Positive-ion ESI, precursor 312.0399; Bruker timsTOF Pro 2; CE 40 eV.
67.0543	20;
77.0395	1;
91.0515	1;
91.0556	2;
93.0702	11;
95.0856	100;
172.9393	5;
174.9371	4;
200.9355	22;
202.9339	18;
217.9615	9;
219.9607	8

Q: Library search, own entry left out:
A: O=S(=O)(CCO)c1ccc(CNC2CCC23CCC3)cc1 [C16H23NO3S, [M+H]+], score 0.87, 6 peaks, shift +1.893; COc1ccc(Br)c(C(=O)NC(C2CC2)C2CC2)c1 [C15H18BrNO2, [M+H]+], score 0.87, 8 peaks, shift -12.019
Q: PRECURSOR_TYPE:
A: [M+H-H2O]+
Q: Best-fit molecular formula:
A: C14H17BrFNO2
Q: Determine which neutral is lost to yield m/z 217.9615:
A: C7H10
Q: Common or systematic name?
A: 4-bromo-3-fluoro-N-(4-hydroxy-4-methylcyclohexyl)benzamide
Q: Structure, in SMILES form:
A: CC1(O)CCC(NC(=O)c2ccc(Br)c(F)c2)CC1
